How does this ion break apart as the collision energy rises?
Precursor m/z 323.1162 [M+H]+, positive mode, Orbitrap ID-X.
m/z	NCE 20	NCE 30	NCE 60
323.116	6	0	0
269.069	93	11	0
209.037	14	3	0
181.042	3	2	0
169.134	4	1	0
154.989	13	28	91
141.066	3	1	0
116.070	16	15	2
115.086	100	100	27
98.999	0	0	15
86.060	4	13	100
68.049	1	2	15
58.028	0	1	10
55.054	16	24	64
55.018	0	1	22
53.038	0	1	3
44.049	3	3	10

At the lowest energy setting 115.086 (C5H11N2O+) is the base peak; at the highest, 86.060 (C4H8NO+) is.
FRAGMENTS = 269.069 C12H14ClN2O3+, 209.037 C11H10ClO2+, 154.989 C7H4ClO2+, 115.086 C5H11N2O+, 98.999 C5H4Cl+, 86.060 C4H8NO+, 68.049 C4H6N+, 55.054 C4H7+
FORMULA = C16H19ClN2O3
SMILES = CNC(=O)C1CN(C(=O)c2c(Cl)cccc2OCC2CC2)C1
